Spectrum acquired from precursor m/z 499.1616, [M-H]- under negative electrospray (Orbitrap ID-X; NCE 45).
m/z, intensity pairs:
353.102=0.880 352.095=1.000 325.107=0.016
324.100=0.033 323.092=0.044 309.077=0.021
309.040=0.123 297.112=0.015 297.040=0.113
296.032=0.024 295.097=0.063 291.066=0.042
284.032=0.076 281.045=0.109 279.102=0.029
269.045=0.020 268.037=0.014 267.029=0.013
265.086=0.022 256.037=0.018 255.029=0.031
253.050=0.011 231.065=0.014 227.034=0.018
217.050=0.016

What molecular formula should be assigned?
C26H28O10
NPClassifier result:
Shikimates and Phenylpropanoids > Flavonoids > Flavonols
Translate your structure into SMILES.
CC(C)=CCc1c(O)cc(O)c2c(=O)c(OC3OC(C)C(O)C(O)C3O)c(-c3ccc(O)cc3)oc12
Substance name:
Baohuoside II
